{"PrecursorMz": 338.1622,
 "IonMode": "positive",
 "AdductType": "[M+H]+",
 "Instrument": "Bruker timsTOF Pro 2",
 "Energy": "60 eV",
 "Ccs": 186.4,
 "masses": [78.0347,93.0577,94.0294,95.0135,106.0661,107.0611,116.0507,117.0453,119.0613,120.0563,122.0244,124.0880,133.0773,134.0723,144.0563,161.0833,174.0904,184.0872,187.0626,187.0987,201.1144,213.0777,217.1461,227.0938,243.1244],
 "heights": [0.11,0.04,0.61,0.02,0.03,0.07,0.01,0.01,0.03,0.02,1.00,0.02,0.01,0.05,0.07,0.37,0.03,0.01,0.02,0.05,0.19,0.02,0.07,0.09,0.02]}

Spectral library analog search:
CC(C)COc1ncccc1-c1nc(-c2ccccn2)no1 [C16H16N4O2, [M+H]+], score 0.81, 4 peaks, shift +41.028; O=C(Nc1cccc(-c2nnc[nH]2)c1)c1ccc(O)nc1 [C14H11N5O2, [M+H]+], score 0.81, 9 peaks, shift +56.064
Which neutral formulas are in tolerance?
C12H24ClF4N3O (+1.5 ppm), C18H19N5O2 (+3.1 ppm), C17H23NO6 (+7.1 ppm); 35 CHNOPSFCl formulas within 10 ppm
What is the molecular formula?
C18H19N5O2
Annotated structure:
n1c(C(C)(C)C)cc(NC(=O)c2ccc(O)nc2)n1-c1ccccn1
